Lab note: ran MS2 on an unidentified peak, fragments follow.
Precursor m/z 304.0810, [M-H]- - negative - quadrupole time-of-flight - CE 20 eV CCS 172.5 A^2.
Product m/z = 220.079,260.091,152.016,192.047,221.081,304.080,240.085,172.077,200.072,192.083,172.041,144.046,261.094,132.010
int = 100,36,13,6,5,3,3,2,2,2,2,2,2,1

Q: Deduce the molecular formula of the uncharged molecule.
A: C13H14F3NO4
Q: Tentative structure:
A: O=C(O)c1coc(C(=O)N(CC2CCC2)CC(F)(F)F)c1
